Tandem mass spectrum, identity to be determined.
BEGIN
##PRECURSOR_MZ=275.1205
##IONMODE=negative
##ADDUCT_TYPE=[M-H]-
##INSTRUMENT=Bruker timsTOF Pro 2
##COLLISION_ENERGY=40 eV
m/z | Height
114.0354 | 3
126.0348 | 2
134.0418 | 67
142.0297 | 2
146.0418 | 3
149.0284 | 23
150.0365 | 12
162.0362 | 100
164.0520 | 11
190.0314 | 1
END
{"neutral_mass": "276.1274", "precursor_ion": "C15H16FN2O2-", "fragments": "164.0520 C9H7FNO-; 162.0362 C9H5FNO-; 150.0365 C8H5FNO-; 149.0284 C8H4FNO-; 134.0418 C8H5FN-", "formula": "C15H17FN2O2", "rdbe": "8", "groups": "amide, lactam, benzene ring, aryl fluoride", "smiles": "CC1(C)CC1NC(=O)CN1C(=O)Cc2cc(F)ccc21", "name": "N-[(1S)-2,2-dimethylcyclopropyl]-2-(5-fluoro-2-oxo-2,3-dihydro-1H-indol-1-yl)acetamide"}
